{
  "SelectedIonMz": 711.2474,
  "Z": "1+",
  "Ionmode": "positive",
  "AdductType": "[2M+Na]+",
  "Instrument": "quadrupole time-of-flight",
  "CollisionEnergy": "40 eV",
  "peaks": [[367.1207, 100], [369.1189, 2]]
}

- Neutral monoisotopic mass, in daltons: 344.1307
- Suggest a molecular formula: C17H20N4O2S
